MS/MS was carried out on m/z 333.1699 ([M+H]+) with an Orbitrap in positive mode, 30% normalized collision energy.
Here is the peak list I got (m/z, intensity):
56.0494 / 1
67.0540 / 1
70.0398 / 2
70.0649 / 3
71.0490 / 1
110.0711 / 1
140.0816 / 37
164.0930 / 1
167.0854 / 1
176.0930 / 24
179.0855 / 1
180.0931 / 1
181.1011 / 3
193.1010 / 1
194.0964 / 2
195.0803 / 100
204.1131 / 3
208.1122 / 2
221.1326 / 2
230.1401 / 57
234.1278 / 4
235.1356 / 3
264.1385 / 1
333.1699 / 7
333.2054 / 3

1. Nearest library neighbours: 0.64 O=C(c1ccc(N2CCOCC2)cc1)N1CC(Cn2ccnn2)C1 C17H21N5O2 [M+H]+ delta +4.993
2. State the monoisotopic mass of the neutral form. 332.1637
3. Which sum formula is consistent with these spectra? C20H20N4O
4. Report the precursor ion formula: C20H21N4O+
5. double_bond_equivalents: 13
6. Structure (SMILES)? c1(-c2ccc(C)cc2)ccc(C(=O)N2CC(Cn3ccnn3)C2)cc1
